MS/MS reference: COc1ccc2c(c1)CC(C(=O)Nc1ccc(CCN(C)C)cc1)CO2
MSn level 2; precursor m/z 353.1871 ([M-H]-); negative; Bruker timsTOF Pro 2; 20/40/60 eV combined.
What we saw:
[(177.0557,100)(C10H9O3-)  (162.0320,56)  (353.1877,26)(C21H25N2O3-)  (148.0525,19)(C9H8O2-)  (134.0368,15)(C8H6O2-)  (161.0243,13)]
